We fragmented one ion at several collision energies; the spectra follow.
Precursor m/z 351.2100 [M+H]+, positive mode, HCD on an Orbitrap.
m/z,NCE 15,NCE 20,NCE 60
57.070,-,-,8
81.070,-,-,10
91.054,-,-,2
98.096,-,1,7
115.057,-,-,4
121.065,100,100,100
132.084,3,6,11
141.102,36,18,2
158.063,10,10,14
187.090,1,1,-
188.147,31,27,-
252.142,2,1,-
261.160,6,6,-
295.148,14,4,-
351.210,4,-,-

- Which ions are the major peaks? 295.148 C15H23N2O2S+; 188.147 C10H22NS+; 158.063 C7H12NOS+; 141.102 C7H13N2O+; 132.084 C6H14NS+; 121.065 C8H9O+; 81.070 C6H9+
- Empirical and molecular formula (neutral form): C19H30N2O2S
- Compound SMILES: COc1ccc(CNC(=O)N2CCCCC2CSC(C)(C)C)cc1
